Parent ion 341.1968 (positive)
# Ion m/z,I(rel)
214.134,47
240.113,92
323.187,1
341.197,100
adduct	[M+H]+
candidate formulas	C19H24N4O2 (-1.2 ppm), C12H24N10S (-3.2 ppm), C16H30F2O3S (+3.4 ppm), C12H29FN6S2 (+4.7 ppm); 19 CHNOPSFCl formulas within 5 ppm
formula	C19H24N4O2
smiles	O=C(NCC1CCCO1)N1CCC(c2ccc3cccnc3n2)CC1
name	4-(1,8-naphthyridin-2-yl)-N-[(oxolan-2-yl)methyl]piperidine-1-carboxamide
instrument	Orbitrap ID-X
collision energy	NCE 20
